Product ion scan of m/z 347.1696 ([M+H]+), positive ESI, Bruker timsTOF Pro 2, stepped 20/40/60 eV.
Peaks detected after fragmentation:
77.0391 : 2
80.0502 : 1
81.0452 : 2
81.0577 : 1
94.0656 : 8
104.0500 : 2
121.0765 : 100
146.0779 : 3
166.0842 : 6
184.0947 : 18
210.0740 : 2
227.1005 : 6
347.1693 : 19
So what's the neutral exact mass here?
346.1617
Annotated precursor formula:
C15H22F3N4O2+
Determine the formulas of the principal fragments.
184.0947 C7H13F3NO+, 121.0765 C7H9N2+, 94.0656 C6H8N+
What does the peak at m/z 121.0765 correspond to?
C7H9N2+
Neutral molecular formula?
C15H21F3N4O2
Index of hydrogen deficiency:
6
What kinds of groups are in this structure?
alcohol, urea, pyrazole, trifluoromethyl
SMILES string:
C1(NC(=O)N2CCCC(O)(C(F)(F)F)CC2)CCCc2cn[nH]c21
Compound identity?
4-hydroxy-N-(4,5,6,7-tetrahydro-1H-indazol-7-yl)-4-(trifluoromethyl)azepane-1-carboxamide
